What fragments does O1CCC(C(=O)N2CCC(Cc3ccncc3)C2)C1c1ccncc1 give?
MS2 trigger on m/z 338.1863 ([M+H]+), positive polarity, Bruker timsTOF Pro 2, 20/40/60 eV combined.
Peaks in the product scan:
**+++ > 30 %** 148.076, 338.186
**++ 5–30 %** 122.036, 130.068, 131.074, 148.038, 163.124, 189.102
Collision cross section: 198.0
